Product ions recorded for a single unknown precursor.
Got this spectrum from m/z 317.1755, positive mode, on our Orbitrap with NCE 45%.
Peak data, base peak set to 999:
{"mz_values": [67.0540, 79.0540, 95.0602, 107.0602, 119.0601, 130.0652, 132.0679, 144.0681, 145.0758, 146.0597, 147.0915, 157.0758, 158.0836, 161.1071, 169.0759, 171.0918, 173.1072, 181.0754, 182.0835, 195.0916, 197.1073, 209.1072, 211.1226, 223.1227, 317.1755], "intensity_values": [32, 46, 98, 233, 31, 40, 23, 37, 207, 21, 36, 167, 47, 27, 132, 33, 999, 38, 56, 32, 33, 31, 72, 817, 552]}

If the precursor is [M+H]+, then M = 317.1755 - 1.0073 = 316.1682 Da.
14 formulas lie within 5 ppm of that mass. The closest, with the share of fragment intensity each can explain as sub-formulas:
C10H18F2N10 -0.5 ppm, 93%
C20H20N4 -1.8 ppm, 99%
C10H26FN4O4P +2.1 ppm, 30%
C20H20N4 is favoured by the fragmentation data (-1.8 ppm; RDBE 13).
Annotated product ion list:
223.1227 C15H15N2+, loss of C5H6N2
173.1072 C11H13N2+, loss of C9H8N2
169.0759 C11H9N2+, loss of C9H12N2
157.0758 C10H9N2+, loss of C10H12N2
145.0758 C9H9N2+, loss of C11H12N2
107.0602 C6H7N2+, loss of C14H14N2
95.0602 C5H7N2+, loss of C15H14N2
Observed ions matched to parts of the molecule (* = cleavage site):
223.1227 *CC1CCN(c2nccc3ccccc23)C1C*
173.1072 *CCC1CN(c2ccccn2)CC1*
169.0759 *CCN(*)c1nccc2ccccc12
157.0758 *CN(*)c1nccc2ccccc12
Correct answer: c1ccc(N2CC3CCN(c4nccc5ccccc45)C3C2)nc1 with formula C20H20N4
